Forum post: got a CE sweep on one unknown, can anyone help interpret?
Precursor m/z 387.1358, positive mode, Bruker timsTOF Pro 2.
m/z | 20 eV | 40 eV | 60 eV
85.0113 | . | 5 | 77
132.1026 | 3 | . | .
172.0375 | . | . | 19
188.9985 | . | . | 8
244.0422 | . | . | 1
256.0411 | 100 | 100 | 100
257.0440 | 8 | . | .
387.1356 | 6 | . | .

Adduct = [M+H]+
Formula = C18H21F3N2O2S
Smiles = COC1CC(CO)N(Cc2sc(-c3ccc(C(F)(F)F)cc3)nc2C)C1
